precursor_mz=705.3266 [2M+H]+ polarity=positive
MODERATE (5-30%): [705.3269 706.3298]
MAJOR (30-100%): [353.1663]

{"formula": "C21H21FN2O2", "fragments": "353.1663 C21H22FN2O2+", "instrument": "Bruker timsTOF Pro 2", "collision_energy": "20 eV", "ccs": "253.1"}
